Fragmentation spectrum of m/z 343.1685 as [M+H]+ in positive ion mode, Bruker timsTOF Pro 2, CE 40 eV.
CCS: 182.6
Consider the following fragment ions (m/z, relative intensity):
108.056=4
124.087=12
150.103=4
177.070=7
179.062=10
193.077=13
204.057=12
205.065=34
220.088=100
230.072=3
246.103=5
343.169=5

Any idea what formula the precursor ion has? C17H20FN6O+. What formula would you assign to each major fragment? 220.088 C11H11FN3O+, 204.057 C10H7FN3O+, 124.087 C6H10N3+. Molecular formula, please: C17H19FN6O. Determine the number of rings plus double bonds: 11. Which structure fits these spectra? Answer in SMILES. COc1cc2c(N3CCN(c4cc(C)[nH]n4)CC3)ncnc2cc1F.
